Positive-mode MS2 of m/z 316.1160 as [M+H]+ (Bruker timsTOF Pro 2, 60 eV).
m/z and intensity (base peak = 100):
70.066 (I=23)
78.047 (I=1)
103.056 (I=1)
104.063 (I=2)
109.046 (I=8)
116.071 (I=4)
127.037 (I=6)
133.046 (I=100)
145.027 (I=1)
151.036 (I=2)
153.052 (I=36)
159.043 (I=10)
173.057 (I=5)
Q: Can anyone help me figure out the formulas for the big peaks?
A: 173.057 C9H8F3+, 116.071 C5H10NO2+, 70.066 C4H8N+
Q: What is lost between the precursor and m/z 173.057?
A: C6H9NO3
Q: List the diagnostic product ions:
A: 70.066 = pyrrolinium (proline/pyrrolidine immonium)
Q: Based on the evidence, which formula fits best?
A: C15H16F3NO3
Q: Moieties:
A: carboxylic acid; amide; benzene ring; pyrrolidine; trifluoromethyl
Q: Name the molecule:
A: 1-{3-[4-(trifluoromethyl)phenyl]propanoyl}pyrrolidine-2-carboxylic acid
Q: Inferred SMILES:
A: O=C(O)C1CCCN1C(=O)CCc1ccc(C(F)(F)F)cc1
